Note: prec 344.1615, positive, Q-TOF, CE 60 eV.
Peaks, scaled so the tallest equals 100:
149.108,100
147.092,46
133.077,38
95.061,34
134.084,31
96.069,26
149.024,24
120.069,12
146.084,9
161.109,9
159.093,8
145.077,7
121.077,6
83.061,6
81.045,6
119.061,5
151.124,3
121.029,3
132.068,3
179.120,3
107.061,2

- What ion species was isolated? [M+H]+
- MolecularFormula: C18H21N3O4
- Which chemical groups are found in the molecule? amide, benzene ring, imidazole
- SMILES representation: Cn1ccnc1C(NC(=O)c1cccc2c1OCO2)C1CCOCC1
